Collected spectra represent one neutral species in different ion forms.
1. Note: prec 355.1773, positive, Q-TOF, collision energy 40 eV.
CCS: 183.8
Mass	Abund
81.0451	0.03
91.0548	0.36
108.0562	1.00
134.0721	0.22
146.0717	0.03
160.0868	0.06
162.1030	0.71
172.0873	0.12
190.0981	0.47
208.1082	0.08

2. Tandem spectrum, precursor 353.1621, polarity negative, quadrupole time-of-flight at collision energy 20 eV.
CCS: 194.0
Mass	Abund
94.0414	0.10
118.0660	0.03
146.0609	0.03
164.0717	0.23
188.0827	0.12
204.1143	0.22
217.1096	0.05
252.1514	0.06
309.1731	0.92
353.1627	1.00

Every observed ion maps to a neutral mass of 354.1700 from 355.1773 as [M+H]+; 354.1694 from 353.1621 as [M-H]-.
1. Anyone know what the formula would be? C19H22N4O3
2. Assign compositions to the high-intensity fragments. from the [M+H]+ precursor, 190.0981 C10H12N3O+, 162.1030 C9H12N3+, 134.0721 C7H8N3+, 108.0562 C5H6N3+, 91.0548 C7H7+
3. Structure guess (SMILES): O=C(O)CN(Cc1ccccc1)C(=O)C1CCN(c2cnccn2)CC1
